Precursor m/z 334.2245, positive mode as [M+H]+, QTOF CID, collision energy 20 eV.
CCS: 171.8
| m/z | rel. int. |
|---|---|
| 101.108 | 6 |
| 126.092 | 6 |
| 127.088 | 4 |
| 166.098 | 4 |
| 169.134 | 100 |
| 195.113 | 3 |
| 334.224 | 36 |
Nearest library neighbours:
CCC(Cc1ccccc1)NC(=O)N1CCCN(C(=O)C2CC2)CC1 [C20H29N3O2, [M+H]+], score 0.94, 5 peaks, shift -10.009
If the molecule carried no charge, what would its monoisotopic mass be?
333.2165
What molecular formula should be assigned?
C17H27N5O2
Can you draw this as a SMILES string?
Cn1cc(CCCNC(=O)N2CCCN(C(=O)C3CC3)CC2)cn1
Putative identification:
4-cyclopropanecarbonyl-N-[3-(1-methyl-1H-pyrazol-4-yl)propyl]-1,4-diazepane-1-carboxamide
